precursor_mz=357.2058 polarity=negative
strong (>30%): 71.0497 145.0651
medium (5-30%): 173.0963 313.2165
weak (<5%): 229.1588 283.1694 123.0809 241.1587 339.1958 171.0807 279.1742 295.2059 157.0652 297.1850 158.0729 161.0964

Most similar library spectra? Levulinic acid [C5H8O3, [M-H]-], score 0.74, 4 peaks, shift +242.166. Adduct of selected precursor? [M-H]-. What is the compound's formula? C22H30O4. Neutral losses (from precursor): CO2 (carbon dioxide) to 313.2165. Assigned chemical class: Steroids and steroid derivatives / Androstane steroids. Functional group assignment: carboxylic acid; ketone; alcohol; steroid-type tetracycle. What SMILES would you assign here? CC12CCC(=O)C=C1C=CC1C2CCC2(C)C1CCC2(O)CCC(=O)O. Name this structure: Canrenoic acid. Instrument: Orbitrap ID-X. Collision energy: 60% (normalized).
